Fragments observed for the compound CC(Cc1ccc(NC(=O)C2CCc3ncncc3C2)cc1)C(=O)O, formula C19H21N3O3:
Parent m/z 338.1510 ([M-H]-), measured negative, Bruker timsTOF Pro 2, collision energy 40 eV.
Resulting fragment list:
Large (above 30% of base peak) | 265.123, 252.114 [C15H14N3O-], 134.098 [C9H12N-], 178.087 [C10H12NO2-], 159.056 [C9H7N2O-], 338.152 [C19H20N3O3-], 131.061 [C8H7N2-], 292.146 [C18H18N3O-], 148.052 [C7H6N3O-]
Medium (5-30%) | 132.082 [C9H10N-], 92.050 [C6H6N-], 133.078 [C8H9N2-]
